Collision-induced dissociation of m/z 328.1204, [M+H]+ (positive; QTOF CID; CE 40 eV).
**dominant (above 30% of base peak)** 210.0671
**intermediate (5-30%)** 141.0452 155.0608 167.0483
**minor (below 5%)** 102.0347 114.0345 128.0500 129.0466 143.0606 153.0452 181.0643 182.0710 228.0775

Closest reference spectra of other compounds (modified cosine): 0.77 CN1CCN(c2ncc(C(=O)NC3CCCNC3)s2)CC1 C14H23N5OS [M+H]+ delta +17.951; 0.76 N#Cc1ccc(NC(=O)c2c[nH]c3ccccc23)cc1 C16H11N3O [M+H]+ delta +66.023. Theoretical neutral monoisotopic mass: 327.1120. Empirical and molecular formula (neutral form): C19H13N5O. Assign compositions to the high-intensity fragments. 210.0671 C12H8N3O+; 155.0608 C10H7N2+. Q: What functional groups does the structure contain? nitrile; benzene ring; pyrazole. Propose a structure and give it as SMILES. Cc1cc(-c2nc(-c3ccccc3)no2)nn1-c1cccc(C#N)c1.
